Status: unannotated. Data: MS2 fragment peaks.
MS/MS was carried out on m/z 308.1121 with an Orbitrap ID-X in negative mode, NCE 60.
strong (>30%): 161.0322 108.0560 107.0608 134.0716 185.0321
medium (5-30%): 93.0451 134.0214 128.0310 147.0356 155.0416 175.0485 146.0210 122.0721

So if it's [M-H]-, the molecule itself is 308.1121 + 1.0073 = 309.1194 Da.
5 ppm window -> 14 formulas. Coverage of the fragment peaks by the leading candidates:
C14H14F3N5 -2.4 ppm, 97%
C11H15N7O4 +2.7 ppm, 64%
C9H20N5O5P -2.7 ppm, 93%
C9H17F2N7OS +3.4 ppm, 63%
C9H20FN7S2 -3.8 ppm, 87%
With C14H14F3N5, the peak at m/z 147.0356 becomes C8H4FN2-; with C9H20N5O5P it stays unassigned.
Top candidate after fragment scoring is C14H14F3N5 at -2.4 ppm with RDBE 9.
Top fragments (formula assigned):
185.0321 C8H4F3N2-, loss of C6H9N3
161.0322 C6H4F3N2-, loss of C8H9N3
134.0716 C7H8N3-, loss of C7H5F3N2
108.0560 C5H6N3-, loss of C9H7F3N2
107.0608 C6H7N2-, loss of C8H6F3N3
Substructures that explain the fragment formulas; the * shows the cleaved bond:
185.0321 *CN(C*)c1cc(C(F)(F)F)ccn1
161.0322 *N(*)c1cc(C(F)(F)F)ccn1
108.0560 *Nc1cc(C)ncn1
The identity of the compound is C1C(Nc2cc(C)ncn2)CN1c1cc(C(F)(F)F)ccn1, formula C14H14F3N5.
